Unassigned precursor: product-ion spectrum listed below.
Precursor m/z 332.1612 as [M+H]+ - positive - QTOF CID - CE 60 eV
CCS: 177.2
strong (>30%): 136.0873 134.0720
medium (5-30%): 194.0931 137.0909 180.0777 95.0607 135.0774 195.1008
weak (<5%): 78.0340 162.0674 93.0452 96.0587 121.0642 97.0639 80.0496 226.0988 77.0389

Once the [M+H]+ adduct is accounted for, M = 332.1612 - 1.0073 = 331.1539 Da.
The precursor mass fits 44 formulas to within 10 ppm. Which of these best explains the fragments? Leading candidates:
C10H21N9O2S +0.1 ppm, 100%
C14H22FN3O5 -1.3 ppm, 100%
C17H21N3O4 +2.2 ppm, 100%
C12H22ClN7O2 +4.7 ppm, 100%
Candidate C17H21N3O4 preferred (+2.2 ppm, RDBE 9); candidates such as C10H21N9O2S achieve the same coverage only with more heteroatom kinds.
Major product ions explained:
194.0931 C9H12N3O2+, loss of C8H10O2
180.0777 C8H10N3O2+, loss of C9H12O2
162.0674 C8H8N3O+, loss of C9H14O3
136.0873 C7H10N3+, loss of C10H12O4
134.0720 C7H8N3+, loss of C10H14O4
The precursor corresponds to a C17H21N3O4 species with structure CCOc1ccccc1OCc1nnc2n1CCC(C(=O)OC)C2.
